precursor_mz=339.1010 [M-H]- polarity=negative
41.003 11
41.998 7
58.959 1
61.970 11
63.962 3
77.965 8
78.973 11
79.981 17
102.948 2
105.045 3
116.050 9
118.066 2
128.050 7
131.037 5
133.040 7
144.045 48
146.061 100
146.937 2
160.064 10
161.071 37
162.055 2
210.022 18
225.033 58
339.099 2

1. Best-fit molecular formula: C15H20N2O5S
2. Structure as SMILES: O=C(O)C(CCCC)NS(=O)(=O)c1ccc2c(c1)CCC(=O)N2
3. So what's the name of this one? N-[(2-oxo-1,2,3,4-tetrahydroquinolin-6-yl)sulfonyl]norleucine
4. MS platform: Orbitrap ID-X, MSn scans merged into one pseudo-MS2
5. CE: stepped or merged NCE 20/30/40/60
